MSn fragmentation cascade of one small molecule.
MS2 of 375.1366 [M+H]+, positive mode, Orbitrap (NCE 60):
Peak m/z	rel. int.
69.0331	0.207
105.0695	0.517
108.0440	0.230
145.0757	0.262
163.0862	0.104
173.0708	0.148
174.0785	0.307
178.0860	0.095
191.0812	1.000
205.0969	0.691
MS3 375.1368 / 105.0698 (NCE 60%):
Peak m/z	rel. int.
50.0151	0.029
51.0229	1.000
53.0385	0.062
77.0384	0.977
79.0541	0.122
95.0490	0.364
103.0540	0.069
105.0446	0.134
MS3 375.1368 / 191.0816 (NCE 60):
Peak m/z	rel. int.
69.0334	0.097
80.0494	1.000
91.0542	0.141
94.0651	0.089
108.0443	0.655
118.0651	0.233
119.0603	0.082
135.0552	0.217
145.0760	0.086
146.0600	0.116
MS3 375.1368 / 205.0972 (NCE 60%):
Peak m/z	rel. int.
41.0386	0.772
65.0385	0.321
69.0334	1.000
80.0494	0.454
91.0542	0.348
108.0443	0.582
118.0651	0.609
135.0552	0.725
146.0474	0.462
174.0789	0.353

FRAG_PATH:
C19H23N2O4S+, minus C11H14N2O4S gives C8H9+
C19H23N2O4S+, minus C9H12O2S gives C10H11N2O2+
C19H23N2O4S+, minus C8H10O2S gives C11H13N2O2+
Molecular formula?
C19H22N2O4S
In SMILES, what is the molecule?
COc1ccc(NS(=O)(=O)CCc2ccccc2)cc1N1CCCC1=O
